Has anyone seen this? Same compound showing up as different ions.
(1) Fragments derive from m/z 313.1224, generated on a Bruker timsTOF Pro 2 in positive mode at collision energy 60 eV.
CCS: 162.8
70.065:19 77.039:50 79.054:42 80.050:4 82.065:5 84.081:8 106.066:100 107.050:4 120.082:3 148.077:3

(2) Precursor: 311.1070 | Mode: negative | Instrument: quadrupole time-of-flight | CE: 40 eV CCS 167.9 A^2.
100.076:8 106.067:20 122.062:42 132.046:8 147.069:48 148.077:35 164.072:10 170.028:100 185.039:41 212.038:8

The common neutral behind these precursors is 312.1151 from 313.1224 as [M+H]+, 312.1143 from 311.1070 as [M-H]-.
Q: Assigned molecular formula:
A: C14H20N2O4S
Q: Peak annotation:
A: from the [M+H]+ precursor, 106.066 C7H8N+, 84.081 C5H10N+, 82.065 C5H8N+, 77.039 C6H5+, 70.065 C4H8N+
Q: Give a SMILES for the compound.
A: CC(=O)Nc1ccc(C)c(S(=O)(=O)N2CCCC2CO)c1
